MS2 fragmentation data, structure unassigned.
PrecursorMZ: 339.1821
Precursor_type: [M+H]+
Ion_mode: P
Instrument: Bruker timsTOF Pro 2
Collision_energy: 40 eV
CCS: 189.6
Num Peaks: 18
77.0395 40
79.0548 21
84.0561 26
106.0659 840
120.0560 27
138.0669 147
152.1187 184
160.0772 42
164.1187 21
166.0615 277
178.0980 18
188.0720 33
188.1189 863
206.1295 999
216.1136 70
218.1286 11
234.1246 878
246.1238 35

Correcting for [M+H]+, the parent compound comes out at 339.1821 - 1.0073 = 338.1748 Da.
We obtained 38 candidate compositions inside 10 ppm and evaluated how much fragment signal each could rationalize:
C12H22N10S -0.4 ppm, 100%
C19H22N4O2 +1.6 ppm, 100%
C16H23FN4O3 -1.8 ppm, 100%
C17H27N2O3P -3.3 ppm, 100%
The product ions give C19H22N4O2 and C12H22N10S the same support; formula: C19H22N4O2 (+1.6 ppm, RDBE 11).
Which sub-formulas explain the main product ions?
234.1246 C12H16N3O2+, loss of C7H7N
206.1295 C11H16N3O+, loss of C8H7NO
188.1189 C11H14N3+, loss of C8H9NO2
166.0615 C7H8N3O2+, loss of C12H15N
106.0659 C7H8N+, loss of C12H15N3O2
Annotation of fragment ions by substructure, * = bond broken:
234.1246 *C(=O)CC(*)C(=O)Nc1cc(C2CCCC2)[nH]n1
106.0659 *CN(*)c1ccccc1
Answer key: N-(5-cyclopentyl-1H-pyrazol-3-yl)-5-oxo-1-phenylpyrrolidine-3-carboxamide (C19H22N4O2); SMILES O=C(Nc1cc(C2CCCC2)[nH]n1)C1CC(=O)N(c2ccccc2)C1
